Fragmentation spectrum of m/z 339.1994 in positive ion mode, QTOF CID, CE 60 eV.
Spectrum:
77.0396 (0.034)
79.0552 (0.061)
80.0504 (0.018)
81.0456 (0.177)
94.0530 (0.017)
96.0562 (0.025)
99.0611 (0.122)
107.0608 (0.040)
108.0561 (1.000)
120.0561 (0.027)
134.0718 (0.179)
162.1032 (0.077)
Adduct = [M+H]+
Neutral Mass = 338.1918
Formula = C17H24F2N4O
Groups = amide; aniline nitrogen; piperidine
Name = 3,3-difluoro-N-methyl-N-[1-(pyridazin-3-yl)piperidin-4-yl]cyclohexane-1-carboxamide
Smiles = CN(C(=O)C1CCCC(F)(F)C1)C1CCN(c2cccnn2)CC1
